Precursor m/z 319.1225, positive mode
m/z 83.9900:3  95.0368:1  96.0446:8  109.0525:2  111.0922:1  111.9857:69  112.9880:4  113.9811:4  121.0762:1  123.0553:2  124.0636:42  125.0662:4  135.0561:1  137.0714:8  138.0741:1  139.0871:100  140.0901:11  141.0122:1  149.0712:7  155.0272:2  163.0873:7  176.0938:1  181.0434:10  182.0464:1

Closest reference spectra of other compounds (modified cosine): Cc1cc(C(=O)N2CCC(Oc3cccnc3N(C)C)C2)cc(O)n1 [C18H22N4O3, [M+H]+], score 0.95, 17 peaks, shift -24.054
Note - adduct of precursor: [M+H]+
Which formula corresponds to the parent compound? C15H18N4O2S
What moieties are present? amide, pyridine, pyrrolidine, thiazole
What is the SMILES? c1ccc(OC2CCN(C(=O)c3cscn3)C2)c(N(C)C)n1
MS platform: Bruker timsTOF Pro 2
Energy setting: 40 eV
Collision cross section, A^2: 165.9
